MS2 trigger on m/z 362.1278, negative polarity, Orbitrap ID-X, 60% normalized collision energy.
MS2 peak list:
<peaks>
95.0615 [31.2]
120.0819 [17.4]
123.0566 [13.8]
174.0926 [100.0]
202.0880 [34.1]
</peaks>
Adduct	[M+Cl]-
Formula	C18H21N3O3
Smiles	CC(=NNC(=O)CCC(=O)Nc1ccc(C)c(C)c1)c1ccco1
